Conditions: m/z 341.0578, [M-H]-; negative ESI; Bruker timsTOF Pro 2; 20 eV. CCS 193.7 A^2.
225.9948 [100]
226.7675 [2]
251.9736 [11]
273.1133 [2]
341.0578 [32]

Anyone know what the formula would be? C14H16Cl2N4O2
Major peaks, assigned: 251.9736 C10H4Cl2N3O-, 225.9948 C9H6Cl2N3-
Structural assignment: CC(CO)N(C)C(=O)Nc1ccn(-c2ccc(Cl)cc2Cl)n1
Name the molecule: 1-[1-(2,4-dichlorophenyl)-1H-pyrazol-3-yl]-3-(1-hydroxypropan-2-yl)-3-methylurea
